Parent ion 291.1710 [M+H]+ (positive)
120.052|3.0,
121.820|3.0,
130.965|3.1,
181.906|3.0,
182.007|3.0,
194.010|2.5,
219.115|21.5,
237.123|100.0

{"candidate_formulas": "C13H23FN2O4 (-1.6 ppm), C16H22N2O3 (+2.3 ppm), C15H27ClO3 (-4.0 ppm), C10H23N6O2P (+5.9 ppm); 14 CHNOPSFCl formulas within 10 ppm", "formula": "C16H22N2O3", "fragments": "237.123 C12H17N2O3+", "smiles": "Cc1cc(C(=O)N2CCCC(OCC3CC3)C2)cc(O)n1", "instrument": "Bruker timsTOF Pro 2", "collision_energy": "20 eV", "ccs": "245.0"}
